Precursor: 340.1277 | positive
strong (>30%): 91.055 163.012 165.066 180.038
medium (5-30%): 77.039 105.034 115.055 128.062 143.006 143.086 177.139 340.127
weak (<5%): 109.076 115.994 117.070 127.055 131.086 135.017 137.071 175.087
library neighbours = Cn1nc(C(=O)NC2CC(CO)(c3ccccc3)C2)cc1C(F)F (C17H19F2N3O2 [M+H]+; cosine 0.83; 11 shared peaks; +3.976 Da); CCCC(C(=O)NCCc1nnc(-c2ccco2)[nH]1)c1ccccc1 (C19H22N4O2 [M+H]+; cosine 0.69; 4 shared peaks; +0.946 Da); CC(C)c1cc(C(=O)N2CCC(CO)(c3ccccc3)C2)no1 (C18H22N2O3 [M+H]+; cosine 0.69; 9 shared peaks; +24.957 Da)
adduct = [M+H]+
neutral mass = 339.1195
candidate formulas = C16H16F3N3O2 (+2.8 ppm), C10H18F5N3O4 (-3.9 ppm), C15H27Cl2NOS (+4.1 ppm), C13H23ClFN3O2S (+6.1 ppm); 64 CHNOPSFCl formulas within 10 ppm
formula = C16H16F3N3O2
groups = amide; alcohol; benzene ring; imidazole; trifluoromethyl
smiles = OCC1(c2ccccc2)CC(NC(=O)c2nc[nH]c2C(F)(F)F)C1
instrument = Bruker timsTOF Pro 2
collision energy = 20/40/60 eV combined
ccs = 175.2
